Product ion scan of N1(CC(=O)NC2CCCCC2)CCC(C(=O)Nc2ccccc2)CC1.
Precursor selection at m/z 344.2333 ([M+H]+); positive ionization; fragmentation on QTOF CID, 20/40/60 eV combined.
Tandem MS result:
92.0505 3 C6H6N+
94.0663 4 C6H8N+
96.0819 25 C6H10N+
106.0658 5 C7H8N+
112.0771 3 C6H10NO+
120.0452 5 C7H6NO+
124.0766 16 C7H10NO+
132.0451 4 C8H6NO+
174.0922 19 C11H12NO+
188.1079 7 C12H14NO+
217.1346 91 C13H17N2O+
223.1815 6 C13H23N2O+
251.1764 67 C14H23N2O2+
344.2347 100 C20H30N3O2+
